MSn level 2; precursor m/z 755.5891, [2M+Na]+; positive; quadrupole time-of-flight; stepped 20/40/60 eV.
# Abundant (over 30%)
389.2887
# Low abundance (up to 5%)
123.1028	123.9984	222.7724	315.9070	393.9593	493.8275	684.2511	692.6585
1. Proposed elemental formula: C20H38N4O2
2. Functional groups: amide; tertiary amine; urea; piperidine
3. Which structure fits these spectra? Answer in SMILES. C(C)N(CCC)CC(C)NC(=O)C1CCCN(C(=O)NC2CCCC2)C1
